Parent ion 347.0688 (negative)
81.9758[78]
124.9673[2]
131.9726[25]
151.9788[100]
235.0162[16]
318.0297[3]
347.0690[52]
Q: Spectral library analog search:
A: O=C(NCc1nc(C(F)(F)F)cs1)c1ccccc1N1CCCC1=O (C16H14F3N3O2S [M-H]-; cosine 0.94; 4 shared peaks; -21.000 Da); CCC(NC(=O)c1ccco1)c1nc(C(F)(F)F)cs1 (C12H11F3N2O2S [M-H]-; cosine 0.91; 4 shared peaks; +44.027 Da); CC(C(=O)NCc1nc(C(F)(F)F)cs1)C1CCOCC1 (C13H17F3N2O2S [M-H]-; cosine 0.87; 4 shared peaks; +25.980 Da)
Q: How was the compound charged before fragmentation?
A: [M-H]-
Q: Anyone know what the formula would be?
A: C14H15F3N2O3S
Q: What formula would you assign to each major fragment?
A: 151.9788 C4HF3NS-, 131.9726 C4F2NS-, 81.9758 C3NS-
Q: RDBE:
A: 7
Q: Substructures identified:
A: amide, methoxy, furan, thiazole, trifluoromethyl
Q: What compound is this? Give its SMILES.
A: CCC(NC(=O)c1ccc(COC)o1)c1nc(C(F)(F)F)cs1
Q: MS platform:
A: Bruker timsTOF Pro 2
Q: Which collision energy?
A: stepped 20/40/60 eV
Q: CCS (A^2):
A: 179.3
